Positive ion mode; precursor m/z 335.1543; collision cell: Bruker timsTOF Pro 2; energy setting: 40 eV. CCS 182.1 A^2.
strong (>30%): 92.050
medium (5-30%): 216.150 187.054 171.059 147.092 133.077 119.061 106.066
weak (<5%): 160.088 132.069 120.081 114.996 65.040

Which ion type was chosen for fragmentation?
[M+H]+
Uncharged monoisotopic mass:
334.1463
Write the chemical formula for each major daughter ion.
147.092 C9H11N2+, 133.077 C8H9N2+, 119.061 C7H7N2+, 106.066 C7H8N+, 92.050 C6H6N+
Composition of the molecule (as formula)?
C16H22N4O2S
Please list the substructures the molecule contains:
sulfonamide, pyridine, imidazole
SMILES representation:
CC(C)Cn1cnc(S(=O)(=O)N(Cc2cccnc2)C2CC2)c1
